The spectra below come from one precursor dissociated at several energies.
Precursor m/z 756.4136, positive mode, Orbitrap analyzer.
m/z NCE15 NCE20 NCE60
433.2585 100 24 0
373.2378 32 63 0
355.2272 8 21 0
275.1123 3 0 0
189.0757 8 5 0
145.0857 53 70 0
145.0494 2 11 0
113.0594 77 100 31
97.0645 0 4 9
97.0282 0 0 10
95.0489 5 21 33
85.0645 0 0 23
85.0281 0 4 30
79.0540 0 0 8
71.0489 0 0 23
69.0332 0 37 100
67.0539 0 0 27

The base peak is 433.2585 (C25H37O6+) when the collision energy is low and 69.0332 (C4H5O+) when it is high.
adduct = [M+NH4]+
fragments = 433.2585 C25H37O6+, 373.2378 C23H33O4+, 355.2272 C23H31O3+, 145.0857 C7H13O3+, 145.0494 C6H9O4+, 113.0594 C6H9O2+, 97.0282 C5H5O2+, 95.0489 C6H7O+
formula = C38H58O14
np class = Terpenoids / Steroids / Cardenolides
smiles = C1C(OC2CCC3(C)C(CCC4C3CCC3(C)C(C5=CC(=O)OC5)C(OC(C)=O)CC43O)C2)OC(C)C(OC2OC(CO)C(O)C(O)C2O)C1OC
name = Urechitoxin
